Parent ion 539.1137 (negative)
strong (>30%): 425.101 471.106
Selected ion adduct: [M+Cl]-
Neutral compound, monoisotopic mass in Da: 504.1443
Formula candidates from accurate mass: C24H23F3N4O3S (0.0 ppm), C19H26F2N6O4S2 (+3.6 ppm), C24H20F4N4O4 (+4.4 ppm); 241 CHNOPSFCl formulas within 5 ppm
Write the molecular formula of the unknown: C24H23F3N4O3S
Moieties: amide, sulfone, benzene ring, pyridine, trifluoromethyl
Which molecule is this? CCR6 inhibitor 1
Structure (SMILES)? O=S(=O)(c1ccc(-c2ccnc(C(N)=O)c2)cc1)C1CCC(Nc2ccc(C(F)(F)F)cn2)CC1
Instrument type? Orbitrap ID-X
Which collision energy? stepped or merged NCE 15/20/60
